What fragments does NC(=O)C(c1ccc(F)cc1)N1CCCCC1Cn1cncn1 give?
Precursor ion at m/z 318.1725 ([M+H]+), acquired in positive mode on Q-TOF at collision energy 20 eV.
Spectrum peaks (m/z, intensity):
98.0967|15%
124.0560|9%
126.0917|7%
152.0510|9%
167.1292|6%
204.1187|4%
221.0845|2%
249.1401|100%
273.1515|14%
318.1727|29%
Collision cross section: 170.1
